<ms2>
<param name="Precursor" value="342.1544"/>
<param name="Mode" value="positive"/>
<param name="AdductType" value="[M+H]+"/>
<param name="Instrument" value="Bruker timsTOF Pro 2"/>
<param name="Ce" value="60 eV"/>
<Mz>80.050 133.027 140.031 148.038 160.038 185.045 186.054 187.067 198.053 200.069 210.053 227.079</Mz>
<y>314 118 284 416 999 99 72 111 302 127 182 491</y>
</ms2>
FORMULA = C15H18F3N5O
SMILES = n1cc(C(F)(F)F)ccc1CN1CC(OC)CC1c1nncn1C
